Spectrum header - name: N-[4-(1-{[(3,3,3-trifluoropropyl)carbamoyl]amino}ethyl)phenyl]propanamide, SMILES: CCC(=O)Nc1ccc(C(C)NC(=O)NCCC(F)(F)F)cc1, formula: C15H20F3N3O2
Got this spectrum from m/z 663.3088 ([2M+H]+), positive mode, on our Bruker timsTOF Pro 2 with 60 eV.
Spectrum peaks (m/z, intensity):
120.0811;100
176.1075;68
150.0916;25
121.0644;5
94.0653;4
219.1129;3
Collision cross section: 238.8
